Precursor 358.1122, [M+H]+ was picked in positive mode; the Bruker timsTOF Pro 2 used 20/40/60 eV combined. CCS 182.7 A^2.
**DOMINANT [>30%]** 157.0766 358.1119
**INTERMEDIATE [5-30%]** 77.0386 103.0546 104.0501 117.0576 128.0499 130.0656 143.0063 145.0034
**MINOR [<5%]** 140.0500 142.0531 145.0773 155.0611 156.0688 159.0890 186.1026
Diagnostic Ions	77.0386 = phenyl
Formula	C19H17ClFN3O
Smiles	CN(Cc1cnn(-c2ccccc2)c1)C(=O)Cc1c(F)cccc1Cl
